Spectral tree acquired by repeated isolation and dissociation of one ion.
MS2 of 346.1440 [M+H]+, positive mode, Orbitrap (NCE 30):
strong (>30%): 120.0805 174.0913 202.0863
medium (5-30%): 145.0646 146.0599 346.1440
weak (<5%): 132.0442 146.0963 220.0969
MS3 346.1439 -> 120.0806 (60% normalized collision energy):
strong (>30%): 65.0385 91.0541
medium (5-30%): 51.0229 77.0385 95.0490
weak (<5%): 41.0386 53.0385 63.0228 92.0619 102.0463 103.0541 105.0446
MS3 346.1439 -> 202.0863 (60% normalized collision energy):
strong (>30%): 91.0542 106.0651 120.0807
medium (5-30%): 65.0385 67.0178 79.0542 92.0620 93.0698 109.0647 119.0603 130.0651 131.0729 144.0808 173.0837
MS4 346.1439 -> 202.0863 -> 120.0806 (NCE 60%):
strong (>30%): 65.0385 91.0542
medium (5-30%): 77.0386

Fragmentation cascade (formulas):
C22H20NO3+ -(C14H10O3)-> C8H10N+
C22H20NO3+ -(C10H8O)-> C12H12NO2+ -(C4H2O2)-> C8H10N+
Empirical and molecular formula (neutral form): C22H19NO3
Structure, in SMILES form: Cc1ccc(N2CC(C(=O)Oc3cccc4ccccc34)CC2=O)cc1
